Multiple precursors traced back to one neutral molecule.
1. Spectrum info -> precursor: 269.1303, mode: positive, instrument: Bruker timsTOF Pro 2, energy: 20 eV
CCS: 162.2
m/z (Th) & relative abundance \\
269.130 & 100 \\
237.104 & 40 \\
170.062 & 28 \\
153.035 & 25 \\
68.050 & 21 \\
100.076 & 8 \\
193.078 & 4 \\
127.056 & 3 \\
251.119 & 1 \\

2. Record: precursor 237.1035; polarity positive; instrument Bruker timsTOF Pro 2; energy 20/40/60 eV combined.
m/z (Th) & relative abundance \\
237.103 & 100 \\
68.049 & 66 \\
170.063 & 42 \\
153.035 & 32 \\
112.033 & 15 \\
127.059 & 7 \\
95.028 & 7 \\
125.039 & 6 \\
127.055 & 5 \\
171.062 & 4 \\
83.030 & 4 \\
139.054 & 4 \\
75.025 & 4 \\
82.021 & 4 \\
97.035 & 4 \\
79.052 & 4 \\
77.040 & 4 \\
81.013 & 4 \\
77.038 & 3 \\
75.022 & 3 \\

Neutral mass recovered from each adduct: 268.1230 from 269.1303 as [M+H]+; 268.1224 from 237.1035 as [M+H-CH3OH]+.
1. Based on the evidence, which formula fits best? C13H17FN2O3
2. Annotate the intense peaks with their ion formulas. from the [M+H]+ precursor, 237.104 C12H14FN2O2+, 170.062 C8H9FNO2+, 153.035 C8H6FO2+, 100.076 C5H10NO+, 68.050 C4H6N+
3. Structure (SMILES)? COc1cccc(C(=O)NC2CNCC2OC)c1F
